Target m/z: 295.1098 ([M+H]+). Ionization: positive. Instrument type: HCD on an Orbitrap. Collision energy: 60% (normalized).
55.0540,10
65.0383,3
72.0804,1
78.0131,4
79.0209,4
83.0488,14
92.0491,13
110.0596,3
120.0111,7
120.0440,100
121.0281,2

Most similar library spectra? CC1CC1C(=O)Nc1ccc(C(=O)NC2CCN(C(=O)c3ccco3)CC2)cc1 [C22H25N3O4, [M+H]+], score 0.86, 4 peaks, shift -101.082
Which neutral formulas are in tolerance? C12H20FO5P (-2.4 ppm), C11H20Cl2N4O (+3.8 ppm), C14H18N2O3S (-4.4 ppm); 20 CHNOPSFCl formulas within 5 ppm
Predicted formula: C14H18N2O3S
Write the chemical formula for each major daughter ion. 120.0440 C7H6NO+, 120.0111 C3H6NO2S+, 92.0491 C6H6N+, 83.0488 C5H7O+, 55.0540 C4H7+
Predicted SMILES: CC1CC1C(=O)Nc1ccc(C(=O)N=S(C)(C)=O)cc1
Compound: N-[dimethyl(oxo)-lambda6-sulfanylidene]-4-(2-methylcyclopropaneamido)benzamide
